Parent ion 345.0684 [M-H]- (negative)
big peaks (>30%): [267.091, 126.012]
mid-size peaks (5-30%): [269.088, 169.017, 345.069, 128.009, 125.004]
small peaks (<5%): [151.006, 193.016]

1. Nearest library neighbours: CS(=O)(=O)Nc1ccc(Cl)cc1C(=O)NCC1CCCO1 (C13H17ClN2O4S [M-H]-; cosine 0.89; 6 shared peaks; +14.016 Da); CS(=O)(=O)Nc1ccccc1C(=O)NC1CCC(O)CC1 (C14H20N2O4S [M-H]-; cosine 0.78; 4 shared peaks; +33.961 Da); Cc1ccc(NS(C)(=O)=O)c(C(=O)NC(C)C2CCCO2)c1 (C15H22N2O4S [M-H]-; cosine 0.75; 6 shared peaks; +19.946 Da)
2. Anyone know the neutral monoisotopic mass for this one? 346.0754
3. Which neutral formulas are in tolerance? C14H19ClN2O4S (+0.8 ppm), C13H11FN8OS (-1.1 ppm), C11H18F3N2O3PS (+8.4 ppm); 114 CHNOPSFCl formulas within 10 ppm
4. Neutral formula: C14H19ClN2O4S
5. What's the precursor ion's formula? C14H18ClN2O4S-
6. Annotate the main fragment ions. 267.091 C13H16ClN2O2-, 169.017 C7H6ClN2O-, 126.012 C6H5ClN-
7. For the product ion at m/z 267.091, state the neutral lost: CH2O2S
8. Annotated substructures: amide; aniline nitrogen; sulfonamide; benzene ring; aryl chloride
9. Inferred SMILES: CC(NC(=O)c1cc(Cl)ccc1NS(C)(=O)=O)C1CCCO1
10. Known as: 5-chloro-2-methanesulfonamido-N-[1-(oxolan-2-yl)ethyl]benzamide
11. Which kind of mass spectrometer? Bruker timsTOF Pro 2
12. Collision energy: 40 eV
13. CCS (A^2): 176.4
